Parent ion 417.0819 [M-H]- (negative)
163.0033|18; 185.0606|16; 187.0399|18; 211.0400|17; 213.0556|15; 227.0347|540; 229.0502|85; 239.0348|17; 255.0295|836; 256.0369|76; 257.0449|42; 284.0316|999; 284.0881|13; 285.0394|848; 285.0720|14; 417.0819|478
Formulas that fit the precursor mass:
C21H19FO6S (+1.3 ppm), C20H18O10 (-2.0 ppm), C19H16F2N4O3S (-4.6 ppm); 138 CHNOPSFCl formulas within 5 ppm
Top-ranked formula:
C20H18O10
Key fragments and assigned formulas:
285.0394 C15H9O6-, 284.0316 C15H8O6-, 257.0449 C14H9O5-, 256.0369 C14H8O5-, 255.0295 C14H7O5-
RDB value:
12
So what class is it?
Flavonoids / Flavonoid glycosides
Which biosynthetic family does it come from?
Shikimates and Phenylpropanoids > Flavonoids > Flavonols
Can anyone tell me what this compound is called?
Juglanin
Deduced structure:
c1cc(O)ccc1-c1oc2cc(O)cc(O)c2c(=O)c1OC1OC(CO)C(O)C1O
Detected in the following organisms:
Rosa gallica, Polygonum aviculare, Phlebodium decumanum, Rosa rugosa, among others
Instrument:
Orbitrap ID-X
Collision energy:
merged NCE 20/45/60
